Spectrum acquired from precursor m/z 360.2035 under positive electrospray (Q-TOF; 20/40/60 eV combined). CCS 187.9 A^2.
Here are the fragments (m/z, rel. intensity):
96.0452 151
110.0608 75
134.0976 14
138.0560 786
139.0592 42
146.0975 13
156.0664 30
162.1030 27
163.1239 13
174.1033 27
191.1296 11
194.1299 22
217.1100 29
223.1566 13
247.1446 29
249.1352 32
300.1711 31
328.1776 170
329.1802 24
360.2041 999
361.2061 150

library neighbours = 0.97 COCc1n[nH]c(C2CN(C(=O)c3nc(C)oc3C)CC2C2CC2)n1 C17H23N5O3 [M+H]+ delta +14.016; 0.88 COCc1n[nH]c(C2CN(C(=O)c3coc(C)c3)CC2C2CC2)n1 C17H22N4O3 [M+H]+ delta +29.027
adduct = [M+H]+
formula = C18H25N5O3
fragments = 328.1776 C17H22N5O2+; 138.0560 C7H8NO2+; 96.0452 C5H6NO+
smiles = CCc1nc(C(=O)N2CC(c3nc(COC)n[nH]3)C(C3CC3)C2)c(C)o1
